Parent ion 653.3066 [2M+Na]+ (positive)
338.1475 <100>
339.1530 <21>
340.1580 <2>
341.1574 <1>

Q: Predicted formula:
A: C17H21N3O3
Q: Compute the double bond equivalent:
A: 9
Q: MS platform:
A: Bruker timsTOF Pro 2
Q: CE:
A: 60 eV
Q: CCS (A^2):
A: 264.9
